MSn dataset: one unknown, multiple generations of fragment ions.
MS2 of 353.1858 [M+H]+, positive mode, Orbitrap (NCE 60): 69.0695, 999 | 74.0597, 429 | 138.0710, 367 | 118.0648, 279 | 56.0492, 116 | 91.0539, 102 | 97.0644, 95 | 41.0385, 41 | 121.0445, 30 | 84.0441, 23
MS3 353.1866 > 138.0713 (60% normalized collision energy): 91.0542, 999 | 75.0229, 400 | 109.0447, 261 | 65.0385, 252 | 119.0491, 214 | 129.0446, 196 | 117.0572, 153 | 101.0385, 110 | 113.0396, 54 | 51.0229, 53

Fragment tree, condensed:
C18H26FN2O4+ -(C10H17NO4)-> C8H9FN+
Molecular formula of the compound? C18H25FN2O4
Please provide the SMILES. CC(O)C(NC(=O)C1CCCC1)C(=O)NCC(O)c1ccccc1F
